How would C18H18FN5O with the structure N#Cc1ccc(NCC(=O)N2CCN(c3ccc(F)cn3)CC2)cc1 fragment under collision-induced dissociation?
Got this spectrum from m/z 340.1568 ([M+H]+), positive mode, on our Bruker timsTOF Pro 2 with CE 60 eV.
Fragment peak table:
abundant [30-100%]	131.061, 139.067
less abundant [5-30%]	77.039, 96.025, 102.034, 103.042, 104.050, 112.056, 137.051
low abundance [0-5%]	75.023, 76.018, 113.051, 129.045, 130.040
